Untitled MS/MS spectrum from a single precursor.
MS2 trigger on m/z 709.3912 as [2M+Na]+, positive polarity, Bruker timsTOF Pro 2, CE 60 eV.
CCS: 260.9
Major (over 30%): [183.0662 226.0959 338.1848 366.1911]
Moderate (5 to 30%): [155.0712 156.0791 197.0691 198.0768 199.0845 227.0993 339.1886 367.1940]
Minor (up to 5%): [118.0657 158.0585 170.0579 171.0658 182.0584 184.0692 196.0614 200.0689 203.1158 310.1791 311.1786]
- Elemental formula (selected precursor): C36H50N10NaO4+
- Assigned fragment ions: 366.1911 C18H25N5NaO2+; 198.0768 C10H8N5+; 196.0614 C10H6N5+; 170.0579 C9H9NNaO+; 118.0657 C8H8N+
- Best-fit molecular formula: C18H25N5O2
- Suggested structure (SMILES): CN(Cc1nnn(CC(O)C2CCCCC2)n1)C(=O)c1ccccc1
- Identify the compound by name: N-{[2-(2-cyclohexyl-2-hydroxyethyl)-2H-1,2,3,4-tetrazol-5-yl]methyl}-N-methylbenzamide
